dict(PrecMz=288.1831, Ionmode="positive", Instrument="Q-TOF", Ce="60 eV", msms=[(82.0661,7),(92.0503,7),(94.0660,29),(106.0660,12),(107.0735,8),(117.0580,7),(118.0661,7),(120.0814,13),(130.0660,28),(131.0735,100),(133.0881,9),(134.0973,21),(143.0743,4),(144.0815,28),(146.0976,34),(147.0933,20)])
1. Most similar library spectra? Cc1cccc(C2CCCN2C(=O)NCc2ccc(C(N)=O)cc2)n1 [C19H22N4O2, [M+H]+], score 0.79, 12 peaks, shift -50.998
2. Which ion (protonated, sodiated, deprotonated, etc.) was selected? [M+H]+
3. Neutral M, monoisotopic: 287.1746
4. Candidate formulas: C7H23ClFN9 (+3.2 ppm), C15H21N5O (+4.2 ppm), C12H25N5OS (-7.5 ppm), C10H21F4N5 (+8.8 ppm); 10 CHNOPSFCl formulas within 10 ppm
5. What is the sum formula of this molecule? C15H21N5O
6. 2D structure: Cc1cccc(C2CCCN2Cc2nc(N(C)C)no2)n1
